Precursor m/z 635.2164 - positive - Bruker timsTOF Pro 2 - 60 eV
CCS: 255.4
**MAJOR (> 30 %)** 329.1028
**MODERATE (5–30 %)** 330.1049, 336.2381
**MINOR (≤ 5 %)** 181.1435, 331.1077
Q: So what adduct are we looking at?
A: [2M+Na]+
Q: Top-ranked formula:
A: C14H15FN4O3
